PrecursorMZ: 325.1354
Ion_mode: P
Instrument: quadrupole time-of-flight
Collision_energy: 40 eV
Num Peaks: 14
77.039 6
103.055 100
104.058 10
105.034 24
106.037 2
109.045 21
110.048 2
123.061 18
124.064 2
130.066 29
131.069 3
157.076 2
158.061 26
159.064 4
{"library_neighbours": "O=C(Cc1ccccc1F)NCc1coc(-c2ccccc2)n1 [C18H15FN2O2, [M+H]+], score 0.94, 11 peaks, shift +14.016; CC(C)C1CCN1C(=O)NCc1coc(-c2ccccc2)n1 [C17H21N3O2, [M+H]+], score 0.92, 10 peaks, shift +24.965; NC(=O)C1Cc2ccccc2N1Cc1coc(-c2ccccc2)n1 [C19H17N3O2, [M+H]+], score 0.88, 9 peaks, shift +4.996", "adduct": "[M+H]+", "candidate_formulas": "C19H17FN2O2 (+2.2 ppm), C12H25N2O4PS (+2.6 ppm), C15H26Cl2O3 (+6.9 ppm), C12H14F2N8O (+7.0 ppm), C12H22FN2O5P (+9.5 ppm); 50 CHNOPSFCl formulas within 10 ppm", "formula": "C19H17FN2O2", "diagnostic_ions": "109.045 = fluorobenzyl, 77.039 = phenyl", "smiles": "O=C(CCc1ccc(F)cc1)NCc1coc(-c2ccccc2)n1"}
